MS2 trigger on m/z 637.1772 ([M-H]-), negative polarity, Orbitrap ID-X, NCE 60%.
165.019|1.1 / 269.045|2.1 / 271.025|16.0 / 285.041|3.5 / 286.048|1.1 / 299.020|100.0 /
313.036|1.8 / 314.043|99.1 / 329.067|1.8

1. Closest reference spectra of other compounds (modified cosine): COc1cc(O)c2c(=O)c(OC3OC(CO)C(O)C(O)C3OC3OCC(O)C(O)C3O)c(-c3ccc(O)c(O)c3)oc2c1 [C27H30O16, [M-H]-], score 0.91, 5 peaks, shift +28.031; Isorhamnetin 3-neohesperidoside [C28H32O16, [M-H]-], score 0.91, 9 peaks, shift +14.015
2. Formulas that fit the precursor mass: C29H34O16 (-0.3 ppm), C17H34F4N6O13S (+0.6 ppm), C27H35F4N2O7PS (+0.9 ppm), C22H39F5O11S2 (-1.4 ppm), C21H36Cl2F3N8O5P (-4.8 ppm); 536 CHNOPSFCl formulas within 5 ppm
3. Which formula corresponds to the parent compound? C29H34O16
4. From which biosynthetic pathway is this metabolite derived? Shikimates and Phenylpropanoids > Flavonoids > Flavonols
5. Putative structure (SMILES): C(OC1OC(C)C(O)C(O)C1O)C1OC(Oc2c(-c3ccc(OC)c(O)c3)oc3cc(OC)cc(O)c3c2=O)C(O)C(O)C1O
6. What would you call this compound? Ombuoside
7. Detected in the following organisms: Gynostemma pentaphyllum
